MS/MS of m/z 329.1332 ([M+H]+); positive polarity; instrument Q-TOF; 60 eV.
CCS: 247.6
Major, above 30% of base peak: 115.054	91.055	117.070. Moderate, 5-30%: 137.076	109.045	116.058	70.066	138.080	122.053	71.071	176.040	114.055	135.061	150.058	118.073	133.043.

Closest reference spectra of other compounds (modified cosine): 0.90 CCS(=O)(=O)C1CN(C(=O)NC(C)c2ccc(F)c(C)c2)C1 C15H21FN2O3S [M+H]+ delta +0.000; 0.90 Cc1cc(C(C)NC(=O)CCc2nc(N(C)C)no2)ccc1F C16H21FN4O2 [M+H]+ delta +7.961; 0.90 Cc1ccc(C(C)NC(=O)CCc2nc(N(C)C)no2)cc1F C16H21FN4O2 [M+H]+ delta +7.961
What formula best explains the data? C15H21FN2O3S
For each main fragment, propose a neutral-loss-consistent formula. 137.076 C9H10F+; 122.053 C8H7F+; 117.070 C9H9+; 115.054 C9H7+; 109.045 C7H6F+; 91.055 C7H7+; 71.071 C4H9N+; 70.066 C4H8N+
Substructures: sulfone, urea, benzene ring, pyrrolidine, aryl fluoride
Best-matching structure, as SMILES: Cc1ccc(C(C)NC(=O)N2CCC(S(C)(=O)=O)C2)cc1F
Annotated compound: N-[1-(3-fluoro-4-methylphenyl)ethyl]-3-methanesulfonylpyrrolidine-1-carboxamide
